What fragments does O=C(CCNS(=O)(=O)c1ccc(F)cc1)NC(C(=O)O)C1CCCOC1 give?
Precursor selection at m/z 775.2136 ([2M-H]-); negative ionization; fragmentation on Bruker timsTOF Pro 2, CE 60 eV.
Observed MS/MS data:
tall [over 30%]: 174.0031 212.0928. medium [5 to 30%]: 168.1032. short [up to 5%]: 200.0928.
